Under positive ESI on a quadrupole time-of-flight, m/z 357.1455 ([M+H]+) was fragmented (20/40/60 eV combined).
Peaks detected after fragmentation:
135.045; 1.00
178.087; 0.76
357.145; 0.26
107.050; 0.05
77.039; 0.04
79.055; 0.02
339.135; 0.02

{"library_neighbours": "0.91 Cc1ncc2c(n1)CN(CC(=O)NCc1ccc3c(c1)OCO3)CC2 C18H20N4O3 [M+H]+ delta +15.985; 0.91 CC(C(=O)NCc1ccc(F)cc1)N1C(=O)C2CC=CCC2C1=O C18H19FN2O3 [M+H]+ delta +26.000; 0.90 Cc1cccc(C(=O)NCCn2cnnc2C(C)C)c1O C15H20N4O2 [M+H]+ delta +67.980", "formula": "C19H20N2O5", "precursor_ion": "C19H21N2O5+", "fragments": "178.087 C10H12NO2+; 135.045 C8H7O2+; 107.050 C7H7O+; 77.039 C6H5+", "smiles": "CN(CC(=O)Nc1ccc2c(c1)OCCO2)Cc1cccc(C(=O)O)c1"}
